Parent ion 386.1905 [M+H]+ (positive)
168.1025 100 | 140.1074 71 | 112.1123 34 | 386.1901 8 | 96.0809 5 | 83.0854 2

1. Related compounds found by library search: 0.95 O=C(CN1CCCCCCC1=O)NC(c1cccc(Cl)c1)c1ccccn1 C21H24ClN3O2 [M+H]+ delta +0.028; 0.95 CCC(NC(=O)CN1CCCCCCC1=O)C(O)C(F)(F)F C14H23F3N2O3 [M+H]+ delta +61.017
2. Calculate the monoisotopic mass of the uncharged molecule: 385.1824
3. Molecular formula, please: C21H27N3O2S
4. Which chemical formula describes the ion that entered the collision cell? C21H28N3O2S+
5. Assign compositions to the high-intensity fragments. 168.1025 C9H14NO2+, 140.1074 C8H14NO+, 112.1123 C7H14N+
6. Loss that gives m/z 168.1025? C12H14N2S
7. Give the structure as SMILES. Cc1nc(-c2ccc(CCNC(=O)CN3CCCCCCC3=O)cc2)cs1
8. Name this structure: N-{2-[4-(2-methyl-1,3-thiazol-4-yl)phenyl]ethyl}-2-(2-oxoazocan-1-yl)acetamide
9. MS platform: Bruker timsTOF Pro 2
10. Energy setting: stepped 20/40/60 eV
11. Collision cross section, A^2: 186.5
